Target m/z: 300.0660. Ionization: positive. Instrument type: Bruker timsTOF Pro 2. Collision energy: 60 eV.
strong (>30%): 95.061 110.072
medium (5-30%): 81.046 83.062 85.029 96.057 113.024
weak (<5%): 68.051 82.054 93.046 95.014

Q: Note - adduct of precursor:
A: [M+H]+
Q: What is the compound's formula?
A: C11H13N3O5S
Q: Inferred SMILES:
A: COC(=O)c1ccc(S(=O)(=O)NCc2ccnn2C)o1
Q: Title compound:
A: methyl 5-{[(1-methyl-1H-pyrazol-5-yl)methyl]sulfamoyl}furan-2-carboxylate
